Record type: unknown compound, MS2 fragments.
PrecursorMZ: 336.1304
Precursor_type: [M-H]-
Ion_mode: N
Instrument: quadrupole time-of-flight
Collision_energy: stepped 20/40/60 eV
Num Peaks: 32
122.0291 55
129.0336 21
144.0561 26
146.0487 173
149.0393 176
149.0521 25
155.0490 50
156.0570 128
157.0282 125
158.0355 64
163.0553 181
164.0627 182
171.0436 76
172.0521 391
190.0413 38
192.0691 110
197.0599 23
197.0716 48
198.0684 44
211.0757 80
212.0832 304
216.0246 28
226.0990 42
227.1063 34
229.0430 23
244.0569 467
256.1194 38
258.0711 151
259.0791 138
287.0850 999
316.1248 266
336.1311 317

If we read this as [M-H]-, the neutral should be 336.1304 + 1.0073 = 337.1377 Da.
formula_candidates=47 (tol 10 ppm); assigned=C15H20FN5OS; error=+1.2 ppm; rdbe=8
Fragment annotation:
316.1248 C15H18N5OS-, loss of hydrogen fluoride (FH)
287.0850 C13H13N5OS-, loss of C2H6F
256.1194 C13H14N5O-, loss of C2H5FS
192.0691 C8H7FN5-, loss of C7H12OS
Pretty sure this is c1(C)nnnn1-c1ccc(F)c(NC(=O)C(SCC)C(C)C)c1 - formula checks out as C15H20FN5OS.
